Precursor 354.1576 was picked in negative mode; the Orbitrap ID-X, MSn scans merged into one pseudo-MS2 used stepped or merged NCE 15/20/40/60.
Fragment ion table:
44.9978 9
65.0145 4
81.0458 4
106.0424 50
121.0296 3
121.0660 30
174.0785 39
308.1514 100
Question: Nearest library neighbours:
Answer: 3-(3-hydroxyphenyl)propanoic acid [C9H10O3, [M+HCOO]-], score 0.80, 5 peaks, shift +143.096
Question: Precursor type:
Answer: [M+HCOO]-
Question: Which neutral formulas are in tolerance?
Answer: C9H21ClFN9 (+0.5 ppm), C17H19N5O (+1.4 ppm), C14H20FN5O2 (-2.3 ppm), C17H27NS2 (+2.9 ppm); 10 CHNOPSFCl formulas within 5 ppm
Question: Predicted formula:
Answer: C17H19N5O
Question: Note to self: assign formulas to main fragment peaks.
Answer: 308.1514 C17H18N5O-; 174.0785 C8H8N5-; 121.0660 C8H9O-; 106.0424 C7H6O-; 81.0458 C4H5N2-; 65.0145 C3HN2-
Question: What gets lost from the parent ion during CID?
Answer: CH2O2 (formic acid from the adduct) to 308.1514
Question: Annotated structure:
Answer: COc1cccc(CCNc2cc(-n3ccnc3C)ncn2)c1
